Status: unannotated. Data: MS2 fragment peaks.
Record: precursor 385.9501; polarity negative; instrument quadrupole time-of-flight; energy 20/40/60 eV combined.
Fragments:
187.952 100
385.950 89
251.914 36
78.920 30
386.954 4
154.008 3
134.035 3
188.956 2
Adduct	[M-H]-
Formula	C14H11BrFNO4S
Smiles	Cc1ccc(C(=O)O)cc1S(=O)(=O)Nc1ccc(F)cc1Br
